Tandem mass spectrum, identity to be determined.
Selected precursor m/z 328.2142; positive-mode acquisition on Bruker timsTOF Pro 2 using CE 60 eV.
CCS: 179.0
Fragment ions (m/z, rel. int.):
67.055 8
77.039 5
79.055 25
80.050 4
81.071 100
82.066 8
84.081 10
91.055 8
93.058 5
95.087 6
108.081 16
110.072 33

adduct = [M+H]+
precursor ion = C18H26N5O+
fragments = 110.072 C5H8N3+, 108.081 C7H10N+, 84.081 C5H10N+, 81.071 C6H9+, 79.055 C6H7+
diagnostic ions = 84.081 = tetrahydropyridinium (piperidine type)
formula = C18H25N5O
rdbe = 9
groups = amide, nitrile, piperidine
smiles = CN(c1cccnn1)C1CCN(C(=O)C2(C#N)CCCCC2)CC1
name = 1-{4-[methyl(pyridazin-3-yl)amino]piperidine-1-carbonyl}cyclohexane-1-carbonitrile
